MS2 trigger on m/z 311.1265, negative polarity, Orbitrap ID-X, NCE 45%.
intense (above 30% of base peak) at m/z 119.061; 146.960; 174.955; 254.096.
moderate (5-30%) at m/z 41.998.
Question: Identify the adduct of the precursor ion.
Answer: [M-H]-
Question: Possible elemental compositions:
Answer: C15H16N6O2 (+1.0 ppm), C12H25FN2O2S2 (-1.2 ppm), C10H19F3N6S (-2.0 ppm), C12H17FN6O3 (-2.7 ppm); 22 CHNOPSFCl formulas within 5 ppm
Question: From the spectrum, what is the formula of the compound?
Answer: C15H16N6O2
Question: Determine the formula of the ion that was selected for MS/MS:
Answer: C15H15N6O2-
